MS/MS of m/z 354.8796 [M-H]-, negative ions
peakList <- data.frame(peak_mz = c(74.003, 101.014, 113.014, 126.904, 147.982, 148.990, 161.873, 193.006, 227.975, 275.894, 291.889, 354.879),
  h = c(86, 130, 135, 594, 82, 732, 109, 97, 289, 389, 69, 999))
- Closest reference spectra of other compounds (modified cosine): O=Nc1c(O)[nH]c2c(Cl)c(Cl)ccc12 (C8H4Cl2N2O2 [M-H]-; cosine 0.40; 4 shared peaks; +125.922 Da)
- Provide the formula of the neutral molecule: C8H6ClIN2O2S
- Which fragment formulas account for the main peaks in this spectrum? 275.894 C7H2ClIN2-, 148.990 C7H2ClN2-, 126.904 I-
- Fingerprint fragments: 126.904 = iodide
- Functional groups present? sulfone; benzene ring; imidazole; aryl chloride
- Candidate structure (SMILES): O=S(C)(=O)c1nc2cc(I)c(Cl)cc2[nH]1
- Which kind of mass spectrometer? Orbitrap ID-X
- Which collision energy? stepped or merged NCE 20/45/60
